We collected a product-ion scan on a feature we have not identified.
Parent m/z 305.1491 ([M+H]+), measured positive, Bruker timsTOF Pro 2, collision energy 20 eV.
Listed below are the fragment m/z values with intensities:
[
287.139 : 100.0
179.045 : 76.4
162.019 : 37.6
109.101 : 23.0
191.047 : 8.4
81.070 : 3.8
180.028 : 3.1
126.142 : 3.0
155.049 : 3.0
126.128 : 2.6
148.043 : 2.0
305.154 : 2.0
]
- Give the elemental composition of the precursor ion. C16H21N2O4+
- From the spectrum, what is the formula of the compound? C16H20N2O4
- SMILES: CC1CCC(O)(CNC(=O)c2cccc3oc(=O)[nH]c23)CC1
